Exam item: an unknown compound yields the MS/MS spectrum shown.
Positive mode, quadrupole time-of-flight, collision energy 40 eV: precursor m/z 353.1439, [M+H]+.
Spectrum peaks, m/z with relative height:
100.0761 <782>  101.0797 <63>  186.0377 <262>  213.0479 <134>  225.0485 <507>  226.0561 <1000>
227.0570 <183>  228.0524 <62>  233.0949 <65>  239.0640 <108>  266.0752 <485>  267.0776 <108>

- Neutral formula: C19H20N4OS
- Any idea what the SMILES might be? N#CCCn1cc(-c2csc(CN3CCOCC3)n2)c2ccccc21
